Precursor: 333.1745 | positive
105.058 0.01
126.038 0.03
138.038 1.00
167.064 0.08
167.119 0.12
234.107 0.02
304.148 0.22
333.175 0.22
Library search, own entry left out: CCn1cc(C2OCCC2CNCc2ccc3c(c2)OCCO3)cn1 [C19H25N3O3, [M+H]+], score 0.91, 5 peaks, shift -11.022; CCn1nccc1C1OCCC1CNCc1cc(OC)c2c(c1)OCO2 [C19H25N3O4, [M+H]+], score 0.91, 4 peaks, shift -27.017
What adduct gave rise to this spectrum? [M+H]+
Elemental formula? C17H24N4OS
Any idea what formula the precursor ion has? C17H25N4OS+
Best-matching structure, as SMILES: CCn1nccc1C1OCCC1CNCc1cnc(C2CC2)s1
MS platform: Bruker timsTOF Pro 2
Energy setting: 20 eV
CCS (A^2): 174.2
